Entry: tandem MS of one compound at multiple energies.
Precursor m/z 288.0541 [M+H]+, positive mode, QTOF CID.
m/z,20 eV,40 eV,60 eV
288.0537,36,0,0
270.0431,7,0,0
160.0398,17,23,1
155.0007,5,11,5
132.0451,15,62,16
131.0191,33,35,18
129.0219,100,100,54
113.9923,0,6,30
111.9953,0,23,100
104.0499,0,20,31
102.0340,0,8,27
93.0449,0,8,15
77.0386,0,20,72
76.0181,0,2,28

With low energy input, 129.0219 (C5H6ClN2+) is the prominent product ion; with high energy input, 111.9953 (C5H3ClN+) is.
- Write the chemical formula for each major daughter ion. 160.0398 C9H6NO2+; 155.0007 C6H4ClN2O+; 132.0451 C8H6NO+; 129.0219 C5H6ClN2+; 111.9953 C5H3ClN+; 104.0499 C7H6N+; 102.0340 C7H4N+; 93.0449 C5H5N2+
- Formula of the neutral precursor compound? C14H10ClN3O2
- Compound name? 2-(1,2-benzoxazol-3-yl)-N-(5-chloropyridin-2-yl)acetamide
- 2D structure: c1cccc2onc(CC(=O)Nc3ccc(Cl)cn3)c12
